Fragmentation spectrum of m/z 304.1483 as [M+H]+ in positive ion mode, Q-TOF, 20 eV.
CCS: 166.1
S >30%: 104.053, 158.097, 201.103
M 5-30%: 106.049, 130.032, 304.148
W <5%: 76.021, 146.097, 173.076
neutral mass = 303.1405
formula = C16H21N3OS
groups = urea; thioether; benzene ring; indole
smiles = Cc1cccc2[nH]cc(CCNC(=O)N3CCSCC3)c12
